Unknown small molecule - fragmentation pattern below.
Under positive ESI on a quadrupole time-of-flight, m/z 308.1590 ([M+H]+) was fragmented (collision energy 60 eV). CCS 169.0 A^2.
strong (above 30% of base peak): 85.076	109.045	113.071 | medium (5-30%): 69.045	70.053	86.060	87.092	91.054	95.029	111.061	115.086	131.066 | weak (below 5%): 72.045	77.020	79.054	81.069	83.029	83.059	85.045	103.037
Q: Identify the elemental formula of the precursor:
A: C13H21F3N3O2+
Q: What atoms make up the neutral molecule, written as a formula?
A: C13H20F3N3O2
Q: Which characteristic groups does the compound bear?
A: lactam, urea, piperazine, trifluoromethyl
Q: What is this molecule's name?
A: N-(1-cyclopentyl-2,2,2-trifluoroethyl)-4-methyl-3-oxopiperazine-1-carboxamide
Q: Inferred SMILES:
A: C(F)(F)(F)C(NC(=O)N1CCN(C)C(=O)C1)C1CCCC1
